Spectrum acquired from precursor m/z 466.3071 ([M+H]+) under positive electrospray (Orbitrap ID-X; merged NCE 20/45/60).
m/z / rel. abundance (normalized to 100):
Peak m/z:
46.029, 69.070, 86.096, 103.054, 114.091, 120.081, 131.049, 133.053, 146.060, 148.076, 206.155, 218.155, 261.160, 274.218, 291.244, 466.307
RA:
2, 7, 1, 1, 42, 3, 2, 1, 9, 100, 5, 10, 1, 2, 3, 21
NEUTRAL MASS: 465.2991
DIAGNOSTIC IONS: 120.081 = phenylalanine immonium
FORMULA: C28H39N3O3
CLASS: Phenylpiperidines
NAME: JDTic
SMILES: CC(C)C(CN1CCC(C)(c2cccc(O)c2)C(C)C1)NC(=O)C1Cc2ccc(O)cc2CN1
